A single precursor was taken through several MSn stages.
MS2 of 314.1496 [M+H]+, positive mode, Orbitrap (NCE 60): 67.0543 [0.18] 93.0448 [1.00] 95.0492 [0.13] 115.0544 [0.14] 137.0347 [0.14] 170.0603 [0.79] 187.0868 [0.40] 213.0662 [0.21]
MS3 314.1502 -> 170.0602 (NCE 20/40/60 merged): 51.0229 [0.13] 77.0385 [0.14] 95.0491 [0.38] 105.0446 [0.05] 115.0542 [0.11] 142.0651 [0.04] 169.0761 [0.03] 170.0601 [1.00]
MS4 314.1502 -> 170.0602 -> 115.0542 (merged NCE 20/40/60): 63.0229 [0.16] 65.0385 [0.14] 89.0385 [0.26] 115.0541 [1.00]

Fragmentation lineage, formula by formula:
C17H20N3O3+ -(C6H12N2O2)-> C11H8NO+ -(C2HNO)-> C9H7+
Q: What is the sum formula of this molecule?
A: C17H19N3O3
Q: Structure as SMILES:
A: O=C(NCC1CC(O)C1)Nc1cccc(Oc2ccccc2)n1
